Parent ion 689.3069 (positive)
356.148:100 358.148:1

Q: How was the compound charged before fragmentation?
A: [2M+Na]+
Q: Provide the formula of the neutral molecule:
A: C19H19N5O
Q: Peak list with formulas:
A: 356.148 C19H19N5NaO+
Q: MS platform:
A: Bruker timsTOF Pro 2
Q: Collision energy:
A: 40 eV
Q: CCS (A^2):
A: 256.6
